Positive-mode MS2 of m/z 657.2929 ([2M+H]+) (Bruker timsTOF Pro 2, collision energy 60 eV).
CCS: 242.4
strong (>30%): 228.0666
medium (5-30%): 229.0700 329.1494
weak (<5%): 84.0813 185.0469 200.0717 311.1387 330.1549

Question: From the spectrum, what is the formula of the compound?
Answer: C18H20N2O4
Question: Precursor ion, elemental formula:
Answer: C36H41N4O8+
Question: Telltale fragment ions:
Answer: 84.0813 = tetrahydropyridinium (piperidine type)
Question: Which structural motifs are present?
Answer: amide, alcohol, benzene ring, piperidine, furan
Question: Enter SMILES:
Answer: Cc1ccoc1C(=O)Nc1cccc(C(=O)N2CCCC(O)C2)c1
